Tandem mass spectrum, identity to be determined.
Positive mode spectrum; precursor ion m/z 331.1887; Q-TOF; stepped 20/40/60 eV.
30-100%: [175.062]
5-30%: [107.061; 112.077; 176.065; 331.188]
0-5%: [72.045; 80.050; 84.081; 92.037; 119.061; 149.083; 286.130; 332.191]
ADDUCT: [M+H]+
NEUTRAL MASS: 330.1804
FRAGMENTS: 286.130 C14H16N5O2+; 175.062 C8H7N4O+; 112.077 C6H10NO+; 107.061 C6H7N2+; 80.050 C5H6N+
NEUTRAL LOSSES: C2H7N (dimethylamine or ethylamine) to 286.130
FORMULA: C16H22N6O2
GROUPS: amide, urea, pyridine, piperidine
SMILES: Cc1ccn2c(NC(=O)C3CCN(C(=O)N(C)C)CC3)nnc2c1
